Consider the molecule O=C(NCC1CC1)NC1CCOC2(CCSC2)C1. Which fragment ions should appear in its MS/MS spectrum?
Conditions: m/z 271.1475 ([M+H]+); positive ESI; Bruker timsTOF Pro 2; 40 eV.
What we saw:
above 30% of base peak at m/z 74.060 [C3H8NO+],79.055 [C6H7+],93.070 [C7H9+],97.011 [C5H5S+],105.071 [C8H9+].
5-30% at m/z 77.039 [C6H5+],81.071 [C6H9+],85.011 [C4H5S+],91.055 [C7H7+],95.086 [C7H11+],99.027 [C5H7S+],103.057 [C5H11S+],111.027 [C6H7S+],113.043 [C6H9S+],139.059 [C8H11S+],157.069 [C8H13OS+].
Ion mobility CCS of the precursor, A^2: 164.1
